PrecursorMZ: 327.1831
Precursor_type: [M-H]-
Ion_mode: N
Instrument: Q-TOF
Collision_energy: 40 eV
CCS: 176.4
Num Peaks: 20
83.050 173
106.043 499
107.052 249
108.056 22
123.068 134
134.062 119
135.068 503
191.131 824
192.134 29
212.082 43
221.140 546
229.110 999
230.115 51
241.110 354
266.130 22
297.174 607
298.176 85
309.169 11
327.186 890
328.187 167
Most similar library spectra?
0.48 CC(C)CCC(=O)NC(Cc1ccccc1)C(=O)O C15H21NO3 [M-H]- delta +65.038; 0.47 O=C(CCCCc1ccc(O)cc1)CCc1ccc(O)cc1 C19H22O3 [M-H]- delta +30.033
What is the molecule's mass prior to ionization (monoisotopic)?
328.1899
State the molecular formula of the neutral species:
C18H24N4O2
Which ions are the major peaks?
297.174 C17H21N4O-; 229.110 C12H13N4O-; 191.131 C10H15N4-
What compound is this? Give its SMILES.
CN(Cc1cccc(O)c1)c1cc(N2CCCC(CO)C2)ncn1
